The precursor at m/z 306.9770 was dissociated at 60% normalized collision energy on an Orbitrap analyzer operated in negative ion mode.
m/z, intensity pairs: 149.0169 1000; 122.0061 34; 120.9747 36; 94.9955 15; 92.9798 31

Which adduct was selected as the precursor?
[M-H]-
State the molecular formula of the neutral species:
C13H9ClN2OS2
Groups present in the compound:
amide, benzene ring, thiophene, thiazole, aryl chloride
Top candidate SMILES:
O=C(Cc1ccc(Cl)s1)Nc1nc2ccccc2s1
